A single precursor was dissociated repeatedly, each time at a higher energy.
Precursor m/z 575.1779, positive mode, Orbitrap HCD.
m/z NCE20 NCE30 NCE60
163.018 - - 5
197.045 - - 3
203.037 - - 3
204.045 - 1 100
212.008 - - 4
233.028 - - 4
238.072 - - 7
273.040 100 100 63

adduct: [M+H]+
fragments: 273.040 C12H9ClF3N2+
formula: C27H26ClF3N6O3
smiles: CCOC(=O)C(N)Cc1ccc(-c2cc(OC(c3ccc(Cl)cc3-n3ccc(C)n3)C(F)(F)F)nc(N)n2)cc1
name: Telotristat ethyl
